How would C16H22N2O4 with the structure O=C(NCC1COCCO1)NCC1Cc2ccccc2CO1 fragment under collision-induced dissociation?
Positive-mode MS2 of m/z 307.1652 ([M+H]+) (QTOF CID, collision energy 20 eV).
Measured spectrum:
118.087 0.68
146.097 0.15
147.081 0.03
164.107 1.00
307.166 0.20
CCS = 172.2
